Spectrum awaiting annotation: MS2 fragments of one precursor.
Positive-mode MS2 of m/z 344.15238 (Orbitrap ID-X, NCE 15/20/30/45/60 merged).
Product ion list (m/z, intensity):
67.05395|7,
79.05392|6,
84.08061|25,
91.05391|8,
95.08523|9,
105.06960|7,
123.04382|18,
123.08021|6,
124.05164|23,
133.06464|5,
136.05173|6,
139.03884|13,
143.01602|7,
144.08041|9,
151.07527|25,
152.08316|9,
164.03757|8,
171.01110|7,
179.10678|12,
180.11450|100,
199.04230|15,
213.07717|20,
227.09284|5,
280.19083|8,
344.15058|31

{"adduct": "[M+H]+", "formula": "C16H25NO5S", "smiles": "CCOc1cc(S(=O)(=O)NCC2CCCO2)c(OCC)cc1C"}
